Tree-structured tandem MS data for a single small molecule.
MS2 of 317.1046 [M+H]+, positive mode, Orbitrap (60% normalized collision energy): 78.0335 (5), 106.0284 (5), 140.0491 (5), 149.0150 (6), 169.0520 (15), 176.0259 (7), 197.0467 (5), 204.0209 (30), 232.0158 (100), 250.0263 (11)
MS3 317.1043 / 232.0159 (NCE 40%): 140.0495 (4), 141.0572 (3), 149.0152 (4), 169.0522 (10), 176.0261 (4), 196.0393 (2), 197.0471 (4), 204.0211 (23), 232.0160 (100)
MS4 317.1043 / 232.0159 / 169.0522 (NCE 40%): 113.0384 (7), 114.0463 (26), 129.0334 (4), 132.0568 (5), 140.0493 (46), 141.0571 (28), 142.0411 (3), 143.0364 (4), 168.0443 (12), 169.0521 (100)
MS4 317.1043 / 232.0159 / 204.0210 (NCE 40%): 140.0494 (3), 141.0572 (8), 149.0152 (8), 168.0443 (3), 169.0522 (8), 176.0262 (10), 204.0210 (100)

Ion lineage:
C17H18ClN2O2+, minus C5H11N gives C12H7ClNO2+, minus CClO gives C11H7NO+
C17H18ClN2O2+, minus C5H11N gives C12H7ClNO2+, minus CO gives C11H7ClNO+
Question: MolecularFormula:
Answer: C17H17ClN2O2
Question: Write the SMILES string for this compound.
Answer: O=C(c1cccnc1Oc1ccccc1Cl)N1CCCCC1
